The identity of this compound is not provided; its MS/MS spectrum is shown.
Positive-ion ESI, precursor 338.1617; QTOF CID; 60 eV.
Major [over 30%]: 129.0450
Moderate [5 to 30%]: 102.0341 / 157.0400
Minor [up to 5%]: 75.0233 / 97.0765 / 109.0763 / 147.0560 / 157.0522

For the [M+H]+ case the neutral comes to 338.1617 - 1.0073 = 337.1544 Da.
Elemental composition C18H19N5O2 (+1.6 ppm, RDBE 12), picked from 38 formulas within 10 ppm.
Peak-by-peak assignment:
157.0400 C9H5N2O+, loss of C9H15N3O
129.0450 C8H5N2+, loss of C10H15N3O2
109.0763 C6H9N2+, loss of C12H11N3O2
102.0341 C7H4N+, loss of C11H16N4O2
Taken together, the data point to c1(C2OCCC2NC(=O)c2ccc3nccnc3c2)cn(C)nc1C (C18H19N5O2).
The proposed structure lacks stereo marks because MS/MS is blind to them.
